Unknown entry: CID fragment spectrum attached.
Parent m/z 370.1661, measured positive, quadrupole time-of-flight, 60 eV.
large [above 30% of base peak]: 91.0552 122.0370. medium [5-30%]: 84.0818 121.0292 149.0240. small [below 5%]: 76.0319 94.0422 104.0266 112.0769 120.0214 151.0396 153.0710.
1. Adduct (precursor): [M+H]+
2. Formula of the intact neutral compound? C21H23NO5
3. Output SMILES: COc1cc(C(=O)N2CCC(C)(C(=O)O)C2)ccc1OCc1ccccc1
